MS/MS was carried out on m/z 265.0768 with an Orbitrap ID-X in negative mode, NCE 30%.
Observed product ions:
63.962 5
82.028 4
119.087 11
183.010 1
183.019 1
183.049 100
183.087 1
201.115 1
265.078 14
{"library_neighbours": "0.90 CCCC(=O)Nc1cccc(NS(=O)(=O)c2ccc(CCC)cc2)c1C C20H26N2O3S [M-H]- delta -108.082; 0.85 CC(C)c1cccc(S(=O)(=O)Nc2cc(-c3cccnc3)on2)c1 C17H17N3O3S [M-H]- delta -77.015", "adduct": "[M-H]-", "candidate_formulas": "C12H20Cl2O2 (+0.2 ppm), C11H14N4O2S (+1.2 ppm), C9H16FN2O4P (+3.4 ppm), C6H15ClN8S (+4.5 ppm); 12 CHNOPSFCl formulas within 5 ppm", "formula": "C11H14N4O2S", "precursor_ion": "C11H13N4O2S-", "groups": "sulfonamide; benzene ring", "name": "2,4,6-trimethyl-N-(1H-1,2,4-triazol-3-yl)benzene-1-sulfonamide", "smiles": "Cc1cc(C)c(S(=O)(=O)Nc2ncn[nH]2)c(C)c1"}
